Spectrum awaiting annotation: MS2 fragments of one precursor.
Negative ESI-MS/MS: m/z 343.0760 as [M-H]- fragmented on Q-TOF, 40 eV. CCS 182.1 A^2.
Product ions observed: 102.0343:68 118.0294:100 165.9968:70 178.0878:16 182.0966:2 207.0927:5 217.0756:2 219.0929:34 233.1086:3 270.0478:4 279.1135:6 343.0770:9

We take [M-H]-, so the intact neutral weighs 343.0760 + 1.0073 = 344.0833 Da.
Taking C17H16N2O4S from the 100 candidates at 10 ppm (+0.6 ppm error, RDBE 11).
Annotated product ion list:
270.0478 C14H10N2O2S-, loss of C3H5O2
178.0878 C10H12NO2-, loss of C7H3NO2S
165.9968 C7H4NO2S-, loss of C10H11NO2
102.0343 C7H4N-, loss of C10H11NO4S
The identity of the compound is N(c1ccc(CCCC(=O)O)cc1)S(=O)(=O)c1ccc(C#N)cc1, formula C17H16N2O4S.
